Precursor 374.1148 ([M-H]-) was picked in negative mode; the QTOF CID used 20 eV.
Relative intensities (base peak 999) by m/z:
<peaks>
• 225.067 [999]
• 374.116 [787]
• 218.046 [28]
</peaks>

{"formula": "C21H17N3O4", "groups": "amide, lactam, benzene ring, pyridine", "smiles": "C1C(=O)N(c2ccc3c(c2)OCO3)CC1C(=O)Nc1cccc2cnccc12"}
